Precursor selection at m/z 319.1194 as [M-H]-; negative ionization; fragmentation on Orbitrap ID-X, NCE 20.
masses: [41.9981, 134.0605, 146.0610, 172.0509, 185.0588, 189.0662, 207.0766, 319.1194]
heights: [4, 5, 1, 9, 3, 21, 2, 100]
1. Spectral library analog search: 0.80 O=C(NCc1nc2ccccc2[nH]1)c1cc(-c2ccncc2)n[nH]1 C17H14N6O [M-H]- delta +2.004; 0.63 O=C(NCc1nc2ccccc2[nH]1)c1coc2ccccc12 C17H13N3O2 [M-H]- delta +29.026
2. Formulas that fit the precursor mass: C18H16N4O2 (-2.0 ppm), C17H20O6 (+2.1 ppm), C11H21FN6S2 (+4.3 ppm); 26 CHNOPSFCl formulas within 5 ppm
3. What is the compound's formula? C18H16N4O2
4. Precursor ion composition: C18H15N4O2-
5. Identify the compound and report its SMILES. c1c(C(=O)NCCc2cccc(C(N)=O)c2)ccc2nccnc12
6. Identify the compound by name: N-[2-(3-carbamoylphenyl)ethyl]quinoxaline-6-carboxamide
